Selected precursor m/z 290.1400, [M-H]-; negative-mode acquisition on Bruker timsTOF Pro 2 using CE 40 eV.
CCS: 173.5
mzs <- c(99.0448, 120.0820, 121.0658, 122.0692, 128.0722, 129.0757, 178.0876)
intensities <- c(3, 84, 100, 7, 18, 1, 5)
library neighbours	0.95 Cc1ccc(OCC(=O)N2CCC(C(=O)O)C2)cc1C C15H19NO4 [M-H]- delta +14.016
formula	C16H21NO4
fragments	178.0876 C10H12NO2-; 128.0722 C6H10NO2-; 121.0658 C8H9O-; 120.0820 C8H10N-
name	1-{[2-(2,5-dimethylphenoxy)acetamido]methyl}cyclobutane-1-carboxylic acid
smiles	Cc1ccc(C)c(OCC(=O)NCC2(C(=O)O)CCC2)c1
